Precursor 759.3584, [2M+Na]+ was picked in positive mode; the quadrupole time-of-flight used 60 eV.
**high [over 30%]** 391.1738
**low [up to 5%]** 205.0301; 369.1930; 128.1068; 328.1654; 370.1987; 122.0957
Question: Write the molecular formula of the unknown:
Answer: C20H24N4O3
Question: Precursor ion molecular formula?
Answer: C40H48N8NaO6+
Question: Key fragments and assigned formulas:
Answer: 391.1738 C20H24N4NaO3+
Question: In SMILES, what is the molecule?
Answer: O=C(C1CCCOC1)N1CC2CCCC2(c2nc(-c3cccnc3)no2)C1
